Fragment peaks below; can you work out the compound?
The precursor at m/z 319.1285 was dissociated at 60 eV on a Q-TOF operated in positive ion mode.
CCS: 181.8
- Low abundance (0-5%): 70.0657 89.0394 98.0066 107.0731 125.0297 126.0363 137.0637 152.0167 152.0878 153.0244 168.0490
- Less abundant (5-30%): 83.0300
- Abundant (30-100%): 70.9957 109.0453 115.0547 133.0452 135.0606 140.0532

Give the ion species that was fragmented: [M+H]+. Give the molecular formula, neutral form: C17H19FN2OS. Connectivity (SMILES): CC(C)c1nc(CC(=O)NC2CC2c2ccc(F)cc2)cs1.
